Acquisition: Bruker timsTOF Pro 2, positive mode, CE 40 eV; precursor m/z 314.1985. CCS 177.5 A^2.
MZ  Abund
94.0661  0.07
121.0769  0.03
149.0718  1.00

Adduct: [M+H]+
Formula: C17H23N5O
Fragments: 149.0718 C8H9N2O+; 94.0661 C6H8N+
Rdbe: 9
Smiles: CN(C)c1ccc(C(=O)N2CCCC(c3nccn3C)C2)cn1
